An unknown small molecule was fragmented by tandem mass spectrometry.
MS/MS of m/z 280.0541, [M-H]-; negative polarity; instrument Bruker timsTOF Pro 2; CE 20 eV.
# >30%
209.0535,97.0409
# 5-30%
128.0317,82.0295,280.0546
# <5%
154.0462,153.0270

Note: [M-H]- assumed; M = 280.0541 + 1.0073 = 281.0614 Da.
Accurate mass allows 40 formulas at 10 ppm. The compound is C12H9F2N3O3 (+0.6 ppm, 9 rings plus double bonds).
Interpreting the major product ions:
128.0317 C6H4F2N-, loss of C6H4N2O3
97.0409 C4H5N2O-, loss of C8H3F2NO2
82.0295 C4H4NO-, loss of C8H4F2N2O2
The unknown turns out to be N'-(3,4-difluorophenyl)-N-(5-methyl-1,2-oxazol-3-yl)ethanediamide; its formula is C12H9F2N3O3 and its SMILES is C(=O)(Nc1ccc(F)c(F)c1)C(=O)Nc1cc(C)on1.
